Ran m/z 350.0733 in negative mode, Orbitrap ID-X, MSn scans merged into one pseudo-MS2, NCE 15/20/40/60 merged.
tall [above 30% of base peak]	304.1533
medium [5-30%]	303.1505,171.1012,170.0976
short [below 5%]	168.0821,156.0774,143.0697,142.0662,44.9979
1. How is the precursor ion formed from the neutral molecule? [M+Cl]-
2. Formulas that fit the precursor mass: C16H17N3O2S (-0.8 ppm), C8H21N5O4S2 (+1.3 ppm), C24H13N (-2.9 ppm); 24 CHNOPSFCl formulas within 5 ppm
3. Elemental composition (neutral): C16H17N3O2S
4. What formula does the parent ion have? C16H17ClN3O2S-
5. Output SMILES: c12ccsc1ncnc2NCCc1ccc(OC)c(OC)c1
6. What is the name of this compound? N-[2-(3,4-dimethoxyphenyl)ethyl]thieno[2,3-d]pyrimidin-4-amine
